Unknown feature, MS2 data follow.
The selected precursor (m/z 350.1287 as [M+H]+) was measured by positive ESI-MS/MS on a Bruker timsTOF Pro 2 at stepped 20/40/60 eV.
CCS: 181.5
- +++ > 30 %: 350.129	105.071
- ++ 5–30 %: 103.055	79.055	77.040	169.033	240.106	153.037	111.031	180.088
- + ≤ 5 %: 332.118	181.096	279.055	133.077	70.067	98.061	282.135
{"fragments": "180.088 C7H10N5O+; 169.033 C8H9O2S+; 153.037 C8H9OS+; 111.031 C3H3N4O+; 105.071 C8H9+; 103.055 C8H7+; 79.055 C6H7+; 77.040 C6H5+", "diagnostic_ions": "77.040 = phenyl", "formula": "C15H19N5O3S", "groups": "amide, sulfonamide, benzene ring, pyrrolidine", "smiles": "CCc1cccc(S(=O)(=O)Nc2[nH]nnc2C(=O)N2CCCC2)c1"}
